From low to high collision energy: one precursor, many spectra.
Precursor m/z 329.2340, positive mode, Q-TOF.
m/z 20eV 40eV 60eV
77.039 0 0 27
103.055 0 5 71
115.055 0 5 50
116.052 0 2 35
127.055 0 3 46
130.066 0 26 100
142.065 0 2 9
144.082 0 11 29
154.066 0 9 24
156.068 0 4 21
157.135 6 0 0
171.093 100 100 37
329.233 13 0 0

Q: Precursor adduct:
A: [M+H]+
Q: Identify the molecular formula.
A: C19H28N4O
Q: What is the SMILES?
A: C1CN(C(CC)CO)CCN1Cc1cn(C)nc1-c1ccccc1
